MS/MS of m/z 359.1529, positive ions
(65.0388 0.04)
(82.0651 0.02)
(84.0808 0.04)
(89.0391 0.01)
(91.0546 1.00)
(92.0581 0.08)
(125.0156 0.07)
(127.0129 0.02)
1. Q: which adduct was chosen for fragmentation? [M+H]+
2. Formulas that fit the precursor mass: C13H22F4N4OS (+1.6 ppm), C20H23ClN2O2 (+2.3 ppm), C15H28F2O3S2 (+2.3 ppm), C14H22N4O7 (-9.0 ppm); 77 CHNOPSFCl formulas within 10 ppm
3. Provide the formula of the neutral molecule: C20H23ClN2O2
4. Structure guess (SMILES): O=C(NCc1cccc(Cl)c1)N1CCC(OCc2ccccc2)CC1
5. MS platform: Bruker timsTOF Pro 2
6. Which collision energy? 60 eV
7. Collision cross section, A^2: 188.3
